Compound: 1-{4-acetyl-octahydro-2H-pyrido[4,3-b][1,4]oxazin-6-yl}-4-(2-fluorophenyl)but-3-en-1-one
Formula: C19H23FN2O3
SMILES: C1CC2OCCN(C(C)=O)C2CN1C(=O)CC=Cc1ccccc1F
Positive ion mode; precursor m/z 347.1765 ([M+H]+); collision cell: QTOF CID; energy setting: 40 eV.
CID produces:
intense: 82.066 [C5H8N+] 135.061 [C9H8F+] 143.118 [C7H15N2O+] 185.129 [C9H17N2O2+]
moderate: 84.081 [C5H10N+] 86.061 [C4H8NO+] 100.076 [C5H10NO+] 112.076 [C6H10NO+] 114.092 [C6H12NO+] 115.055 126.092 [C7H12NO+] 133.046 [C9H6F+] 145.045 [C10H6F+] 156.101 [C8H14NO2+] 163.056 [C10H8FO+] 167.118 [C9H15N2O+] 169.098 305.166 [C17H22FN2O2+]
faint: 74.061 [C3H8NO+] 211.106 [C10H15N2O3+]
